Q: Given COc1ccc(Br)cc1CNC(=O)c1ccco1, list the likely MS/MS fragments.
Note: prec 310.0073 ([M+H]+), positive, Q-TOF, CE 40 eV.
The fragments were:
# big peaks [> 30 %]
168.965 [C7H6Br+]
# mid-size peaks [5–30 %]
90.047 [C7H6+], 92.062 [C7H8+], 95.013 [C5H3O2+], 170.981 [C7H8Br+], 198.976 [C8H8BrO+]
# small peaks [≤ 5 %]
89.039 [C7H5+], 91.054 [C7H7+], 120.057 [C8H8O+], 196.971
